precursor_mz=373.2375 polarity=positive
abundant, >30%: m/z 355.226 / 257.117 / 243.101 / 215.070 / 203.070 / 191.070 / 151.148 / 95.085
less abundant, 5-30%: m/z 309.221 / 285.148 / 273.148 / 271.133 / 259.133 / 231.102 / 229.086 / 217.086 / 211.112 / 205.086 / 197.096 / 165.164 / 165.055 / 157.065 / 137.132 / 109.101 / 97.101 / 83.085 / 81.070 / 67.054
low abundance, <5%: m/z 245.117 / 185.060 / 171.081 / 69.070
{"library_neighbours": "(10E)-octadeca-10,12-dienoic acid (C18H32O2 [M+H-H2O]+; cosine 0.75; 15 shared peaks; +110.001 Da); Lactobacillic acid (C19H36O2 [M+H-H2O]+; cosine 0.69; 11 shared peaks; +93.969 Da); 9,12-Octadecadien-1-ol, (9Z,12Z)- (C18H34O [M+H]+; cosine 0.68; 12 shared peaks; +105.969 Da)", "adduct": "[M+H-H2O]+", "neutral_mass": "390.2406", "candidate_formulas": "C23H34O5 (+0.4 ppm), C14H28F2N10O (-2.0 ppm), C11H29F3N10O2 (-4.9 ppm); 21 CHNOPSFCl formulas within 5 ppm", "formula": "C23H34O5", "fragments": "355.226 C23H31O3+, 243.101 C15H15O3+, 203.070 C12H11O3+", "neutral_losses": "H2O (water) to 355.226", "class": "Phenoxyacetic acid derivatives", "smiles": "CCCCCC(O)CCC1C(O)CC2Cc3c(cccc3OCC(=O)O)CC21", "name": "Treprostinil", "instrument": "Orbitrap ID-X", "collision_energy": "NCE 20%"}
